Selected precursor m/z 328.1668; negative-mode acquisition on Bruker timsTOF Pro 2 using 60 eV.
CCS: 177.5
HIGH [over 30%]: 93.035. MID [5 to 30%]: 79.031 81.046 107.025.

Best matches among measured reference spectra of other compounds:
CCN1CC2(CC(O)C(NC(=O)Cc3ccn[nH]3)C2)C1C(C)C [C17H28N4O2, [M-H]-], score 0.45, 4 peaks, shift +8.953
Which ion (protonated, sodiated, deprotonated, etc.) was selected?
[M-H]-
Which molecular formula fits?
C18H23N3O3
What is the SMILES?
CC1(C)CN(C(=O)Cc2ccn[nH]2)CC(COc2ccccc2)O1
